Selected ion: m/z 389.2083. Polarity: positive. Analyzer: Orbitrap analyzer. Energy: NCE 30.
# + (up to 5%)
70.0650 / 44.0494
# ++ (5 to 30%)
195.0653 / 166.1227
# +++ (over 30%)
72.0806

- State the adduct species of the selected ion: [M+H]+
- Composition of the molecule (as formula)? C21H28N2O5
- Assign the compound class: Benzoic acids and derivatives
- Substructures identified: amide, methoxy, tertiary amine, benzene ring
- Molecular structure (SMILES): COc1cc(C(=O)NCc2ccc(OCCN(C)C)cc2)cc(OC)c1OC
- Name: trimethobenzamide
